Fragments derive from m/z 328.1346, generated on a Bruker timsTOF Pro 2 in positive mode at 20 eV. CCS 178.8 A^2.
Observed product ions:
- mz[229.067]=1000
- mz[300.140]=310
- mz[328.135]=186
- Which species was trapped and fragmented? [M+H-NH3]+
- Exact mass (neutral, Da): 344.1536
- Possible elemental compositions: C19H21FN2O3 (+0.7 ppm), C13H27Cl2FN4O (-2.1 ppm), C11H22F2N4O6 (+9.1 ppm); 62 CHNOPSFCl formulas within 10 ppm
- Which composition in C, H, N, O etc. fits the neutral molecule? C19H21FN2O3
- PRECURSOR_FORMULA: C19H19FNO3+
- Major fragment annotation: 300.140 C18H19FNO2+, 229.067 C14H10FO2+
- Substructures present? amide; methoxy; benzene ring; aryl fluoride
- Propose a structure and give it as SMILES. COc1ccc(-c2ccc(C(=O)NCC(C)(C)C(N)=O)c(F)c2)cc1
